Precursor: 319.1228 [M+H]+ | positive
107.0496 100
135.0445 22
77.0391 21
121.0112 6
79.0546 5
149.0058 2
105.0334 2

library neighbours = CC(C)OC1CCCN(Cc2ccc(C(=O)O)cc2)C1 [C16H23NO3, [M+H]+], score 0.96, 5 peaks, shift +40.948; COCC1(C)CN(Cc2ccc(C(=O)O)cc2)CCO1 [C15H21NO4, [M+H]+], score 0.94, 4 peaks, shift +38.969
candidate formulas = C10H21F3N4S2 (-1.4 ppm), C15H18N4O2S (+1.5 ppm), C14H23Cl2F3 (+8.3 ppm); 60 CHNOPSFCl formulas within 10 ppm
formula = C15H18N4O2S
smiles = O=C(O)c1ccc(CSc2nnnn2C2CCCCC2)cc1
instrument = Bruker timsTOF Pro 2
collision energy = 60 eV
ccs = 176.4
